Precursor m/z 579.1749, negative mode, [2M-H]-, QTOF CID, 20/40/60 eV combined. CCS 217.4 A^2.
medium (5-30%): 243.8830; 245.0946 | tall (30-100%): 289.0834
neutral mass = 290.0903
formula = C14H14N2O5
precursor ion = C28H27N4O10-
name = 4-{5-methylfuro[3,2-b]pyridine-2-carbonyl}morpholine-2-carboxylic acid
smiles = Cc1ccc2oc(C(=O)N3CCOC(C(=O)O)C3)cc2n1
